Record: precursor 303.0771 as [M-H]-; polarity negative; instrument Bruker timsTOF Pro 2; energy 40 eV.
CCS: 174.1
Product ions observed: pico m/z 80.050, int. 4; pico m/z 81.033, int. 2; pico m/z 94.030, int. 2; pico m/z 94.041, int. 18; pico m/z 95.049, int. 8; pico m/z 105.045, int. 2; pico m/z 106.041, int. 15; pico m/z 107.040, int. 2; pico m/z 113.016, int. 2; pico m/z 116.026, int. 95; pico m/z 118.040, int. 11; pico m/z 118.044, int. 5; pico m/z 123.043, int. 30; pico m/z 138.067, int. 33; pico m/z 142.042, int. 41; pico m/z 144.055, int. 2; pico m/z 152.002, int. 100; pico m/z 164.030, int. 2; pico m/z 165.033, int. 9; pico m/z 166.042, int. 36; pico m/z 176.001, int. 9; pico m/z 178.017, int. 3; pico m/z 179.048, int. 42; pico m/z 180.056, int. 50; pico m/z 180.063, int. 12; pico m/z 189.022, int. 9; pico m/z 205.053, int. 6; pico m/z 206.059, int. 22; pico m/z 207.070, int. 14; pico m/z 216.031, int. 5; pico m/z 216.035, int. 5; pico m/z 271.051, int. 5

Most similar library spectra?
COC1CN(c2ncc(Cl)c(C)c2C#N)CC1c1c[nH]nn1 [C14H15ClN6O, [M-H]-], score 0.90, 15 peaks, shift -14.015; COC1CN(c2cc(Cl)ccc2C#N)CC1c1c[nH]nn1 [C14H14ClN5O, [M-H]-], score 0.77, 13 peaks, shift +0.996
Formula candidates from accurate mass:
C18H12N2O3 (-1.4 ppm), C13H13ClN6O (+1.4 ppm), C8H18F2N4O2S2 (+1.5 ppm), C8H21N2O6PS (-4.7 ppm), C9H19F2N2O3PS (+7.1 ppm); 62 CHNOPSFCl formulas within 10 ppm
Which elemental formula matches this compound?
C13H13ClN6O
Assign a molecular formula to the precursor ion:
C13H12ClN6O-
Fragmentation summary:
180.056 C11H6N3-; 166.042 C10H4N3-; 152.002 C6H3ClN3-; 142.042 C8H4N3-; 138.067 C6H8N3O-; 116.026 C6H2N3-; 106.041 C5H4N3-; 94.041 C4H4N3-
Structure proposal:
COC1CN(c2ncc(C#N)cc2Cl)CC1c1c[nH]nn1
